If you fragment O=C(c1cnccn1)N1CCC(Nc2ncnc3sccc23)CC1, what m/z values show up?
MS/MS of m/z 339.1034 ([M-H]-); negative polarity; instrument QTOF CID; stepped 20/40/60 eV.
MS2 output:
peak_mz, RelativeIntensity, ion
149.016, 0.355, 
149.020, 0.148, C7H5N2S-
150.010, 0.118, 
150.013, 0.464, C6H4N3S-
150.017, 0.182, 
176.027, 0.068, C8H6N3S-
183.013, 0.064, 
197.027, 0.103, 
339.104, 1.000, C16H15N6OS-
CCS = 193.7
